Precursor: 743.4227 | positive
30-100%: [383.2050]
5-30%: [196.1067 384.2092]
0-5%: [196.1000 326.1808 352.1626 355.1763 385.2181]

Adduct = [2M+Na]+
Neutral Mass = 360.2161
Formula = C19H28N4O3
Precursor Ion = C38H56N8NaO6+
Smiles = CNC(=O)NCC1CN(C(=O)NCC2(c3ccccc3)CCC2)CCO1
Name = 2-{[(methylcarbamoyl)amino]methyl}-N-[(1-phenylcyclobutyl)methyl]morpholine-4-carboxamide
Instrument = Bruker timsTOF Pro 2
Collision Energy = 60 eV
Ccs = 270.5
